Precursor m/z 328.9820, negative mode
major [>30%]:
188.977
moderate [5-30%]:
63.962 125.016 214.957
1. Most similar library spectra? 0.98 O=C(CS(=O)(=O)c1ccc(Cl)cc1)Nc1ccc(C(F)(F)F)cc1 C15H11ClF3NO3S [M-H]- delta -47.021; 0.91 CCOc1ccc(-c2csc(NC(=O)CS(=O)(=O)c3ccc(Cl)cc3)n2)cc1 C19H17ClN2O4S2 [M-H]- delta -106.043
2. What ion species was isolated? [M-H]-
3. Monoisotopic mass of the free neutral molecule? 329.9900
4. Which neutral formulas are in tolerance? C7H11ClF4N2O2S2 (+1.9 ppm), C12H11ClN2O3S2 (-2.1 ppm), C12H2F4N2O5 (-2.1 ppm); 59 CHNOPSFCl formulas within 5 ppm
5. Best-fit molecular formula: C12H11ClN2O3S2
6. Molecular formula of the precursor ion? C12H10ClN2O3S2-
7. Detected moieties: amide, sulfone, benzene ring, thiazole, aryl chloride
8. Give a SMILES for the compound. Cc1csc(NC(=O)CS(=O)(=O)c2ccc(Cl)cc2)n1
9. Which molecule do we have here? 2-[(4-chlorophenyl)sulfonyl]-N-(4-methyl-1,3-thiazol-2-yl)acetamide
10. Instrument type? Orbitrap ID-X
11. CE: NCE 30%
